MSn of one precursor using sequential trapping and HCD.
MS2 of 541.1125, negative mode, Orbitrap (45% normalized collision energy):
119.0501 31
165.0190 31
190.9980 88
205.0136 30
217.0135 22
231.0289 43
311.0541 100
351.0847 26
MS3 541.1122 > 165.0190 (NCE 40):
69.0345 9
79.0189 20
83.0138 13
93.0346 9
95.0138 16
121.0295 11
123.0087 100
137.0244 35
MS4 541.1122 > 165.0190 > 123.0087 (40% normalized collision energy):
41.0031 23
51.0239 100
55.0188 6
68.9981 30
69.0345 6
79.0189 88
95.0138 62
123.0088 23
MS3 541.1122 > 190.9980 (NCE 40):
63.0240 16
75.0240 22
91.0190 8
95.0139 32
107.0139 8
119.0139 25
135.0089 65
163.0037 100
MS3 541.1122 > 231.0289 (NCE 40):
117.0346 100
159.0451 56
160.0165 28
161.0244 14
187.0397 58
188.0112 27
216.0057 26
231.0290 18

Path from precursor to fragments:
C30H21O10- -(C22H16O6)-> C8H5O4- -(C2H2O)-> C6H3O3-
C30H21O10- -(C18H14O5)-> C12H7O5-
{"adduct": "[M-H]-", "formula": "C30H22O10", "smiles": "Oc1cc(O)c(-c2c(O)cc3c(c2O)C(=O)CC(c2ccc(O)cc2)O3)c2c1C(=O)CC(c1ccc(O)cc1)O2", "name": "Rhusflavone", "reported_from": "Toxicodendron succedaneum, Toxicodendron sylvestre"}
